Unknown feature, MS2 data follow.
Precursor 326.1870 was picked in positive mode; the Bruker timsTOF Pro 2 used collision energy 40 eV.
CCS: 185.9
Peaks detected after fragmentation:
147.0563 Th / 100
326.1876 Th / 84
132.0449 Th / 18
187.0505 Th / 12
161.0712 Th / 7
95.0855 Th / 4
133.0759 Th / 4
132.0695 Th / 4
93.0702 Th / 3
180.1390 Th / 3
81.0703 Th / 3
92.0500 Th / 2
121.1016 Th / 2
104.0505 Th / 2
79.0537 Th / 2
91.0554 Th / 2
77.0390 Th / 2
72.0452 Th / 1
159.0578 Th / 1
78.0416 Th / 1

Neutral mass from [M+H]+: 326.1870 - 1.0073 = 325.1797 Da.
Elemental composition C19H23N3O2 (+2.1 ppm, RDBE 10), picked from 27 formulas within 10 ppm.
With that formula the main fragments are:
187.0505 C10H7N2O2+, loss of C9H17N
161.0712 C9H9N2O+, loss of C10H15NO
147.0563 C8H7N2O+, loss of C11H17NO
133.0759 C8H9N2+, loss of C11H15NO2
95.0855 C7H11+, loss of C12H13N3O2
Result: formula C19H23N3O2, SMILES O=C(Cn1ncc(=O)c2ccccc21)NCCC1CC2CCC1C2
